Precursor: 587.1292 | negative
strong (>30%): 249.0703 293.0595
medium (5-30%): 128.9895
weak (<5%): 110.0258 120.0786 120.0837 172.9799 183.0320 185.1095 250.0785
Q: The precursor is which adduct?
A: [2M-H]-
Q: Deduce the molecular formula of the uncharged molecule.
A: C13H14N2O4S
Q: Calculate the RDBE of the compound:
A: 8
Q: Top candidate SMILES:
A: Cc1cccc(NS(=O)(=O)c2c[nH]c(C(=O)O)c2)c1C
Q: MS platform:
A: Bruker timsTOF Pro 2
Q: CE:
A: 40 eV
Q: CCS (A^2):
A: 229.5
